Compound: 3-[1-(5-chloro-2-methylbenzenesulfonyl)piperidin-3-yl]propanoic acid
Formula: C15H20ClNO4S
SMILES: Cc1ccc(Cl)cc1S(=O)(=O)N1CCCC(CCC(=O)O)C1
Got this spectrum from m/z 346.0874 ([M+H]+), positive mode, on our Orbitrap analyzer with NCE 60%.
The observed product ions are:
masses = [56.0492,67.0540,82.0649,84.0803,89.0382,96.0803,98.9993,125.0149,141.0098,143.0254,153.0211]
heights = [3,3,2,3,9,3,3,100,7,12,10]
